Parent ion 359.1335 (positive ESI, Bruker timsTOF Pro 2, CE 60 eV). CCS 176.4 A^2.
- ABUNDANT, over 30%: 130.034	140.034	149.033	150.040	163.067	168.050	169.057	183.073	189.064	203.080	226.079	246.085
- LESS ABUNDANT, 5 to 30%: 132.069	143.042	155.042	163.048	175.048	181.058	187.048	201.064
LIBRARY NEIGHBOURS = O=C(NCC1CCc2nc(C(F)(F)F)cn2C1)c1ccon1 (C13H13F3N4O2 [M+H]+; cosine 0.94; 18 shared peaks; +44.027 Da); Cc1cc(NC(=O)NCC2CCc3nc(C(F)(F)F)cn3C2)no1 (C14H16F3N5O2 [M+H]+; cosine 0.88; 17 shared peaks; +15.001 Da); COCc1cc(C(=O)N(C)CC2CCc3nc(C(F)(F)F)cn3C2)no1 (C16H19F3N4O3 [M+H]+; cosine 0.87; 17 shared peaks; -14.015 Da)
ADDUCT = [M+H]+
FORMULA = C15H17F3N4O3
GROUPS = amide, methoxy, imidazole, trifluoromethyl
SMILES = COCc1cc(C(=O)NCC2CCc3nc(C(F)(F)F)cn3C2)no1
